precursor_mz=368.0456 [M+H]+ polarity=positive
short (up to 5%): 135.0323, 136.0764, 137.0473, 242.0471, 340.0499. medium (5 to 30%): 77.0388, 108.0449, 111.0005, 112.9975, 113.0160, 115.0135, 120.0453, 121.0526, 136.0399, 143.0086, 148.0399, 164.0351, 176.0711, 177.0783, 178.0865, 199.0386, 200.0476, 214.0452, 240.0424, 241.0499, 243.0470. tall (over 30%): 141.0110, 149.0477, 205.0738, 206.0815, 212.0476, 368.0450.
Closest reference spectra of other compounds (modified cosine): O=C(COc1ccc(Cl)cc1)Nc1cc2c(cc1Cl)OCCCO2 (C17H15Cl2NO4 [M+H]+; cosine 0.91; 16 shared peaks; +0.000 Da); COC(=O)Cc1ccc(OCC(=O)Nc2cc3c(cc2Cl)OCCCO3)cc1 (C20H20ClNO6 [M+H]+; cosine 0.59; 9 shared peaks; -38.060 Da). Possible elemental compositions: C17H15Cl2NO4 (+1.4 ppm), C11H17Cl2F2NO6 (-4.8 ppm), C9H12ClFN7O4P (+6.1 ppm); 147 CHNOPSFCl formulas within 10 ppm. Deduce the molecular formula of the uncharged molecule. C17H15Cl2NO4. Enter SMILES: O=C(COc1ccccc1Cl)Nc1cc2c(cc1Cl)OCCCO2. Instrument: Bruker timsTOF Pro 2. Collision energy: 20/40/60 eV combined. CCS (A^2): 183.1.
